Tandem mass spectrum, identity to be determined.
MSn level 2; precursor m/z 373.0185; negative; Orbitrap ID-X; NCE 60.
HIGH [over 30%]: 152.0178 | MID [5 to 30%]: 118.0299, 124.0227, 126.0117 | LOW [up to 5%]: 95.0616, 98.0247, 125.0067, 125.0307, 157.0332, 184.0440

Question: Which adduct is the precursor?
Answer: [M+Cl]-
Question: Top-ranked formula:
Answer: C15H15ClN2O3S
Question: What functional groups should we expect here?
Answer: ester, methoxy, urea, benzene ring, thiophene, aryl chloride
Question: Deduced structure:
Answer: Cc1sc(NC(=O)Nc2cccc(Cl)c2)c(C(=O)OC)c1C
